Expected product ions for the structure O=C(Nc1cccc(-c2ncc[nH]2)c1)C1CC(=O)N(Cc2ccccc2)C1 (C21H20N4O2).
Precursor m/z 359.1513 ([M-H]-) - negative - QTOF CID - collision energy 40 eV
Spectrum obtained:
s above 30% of base peak: 158.072	212.083	240.077
m 5-30%: 160.078	184.051	188.072	200.072	359.150
